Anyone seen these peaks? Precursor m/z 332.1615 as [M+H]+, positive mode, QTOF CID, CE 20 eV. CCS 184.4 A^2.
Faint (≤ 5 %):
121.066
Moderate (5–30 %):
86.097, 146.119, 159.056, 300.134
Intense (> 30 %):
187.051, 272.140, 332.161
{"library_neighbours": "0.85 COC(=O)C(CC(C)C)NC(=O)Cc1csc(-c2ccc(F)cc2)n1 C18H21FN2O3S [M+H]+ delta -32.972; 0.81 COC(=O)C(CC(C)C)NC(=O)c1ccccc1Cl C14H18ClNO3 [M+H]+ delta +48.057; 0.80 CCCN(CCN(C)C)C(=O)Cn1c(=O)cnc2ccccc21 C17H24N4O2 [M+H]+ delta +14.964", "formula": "C17H21N3O4", "diagnostic_ions": "86.097 = leucine/isoleucine immonium", "smiles": "C(C(C)C)C(NC(=O)Cc1n[nH]c(=O)c2ccccc12)C(=O)OC", "name": "methyl 4-methyl-2-[2-(4-oxo-3,4-dihydrophthalazin-1-yl)acetamido]pentanoate"}
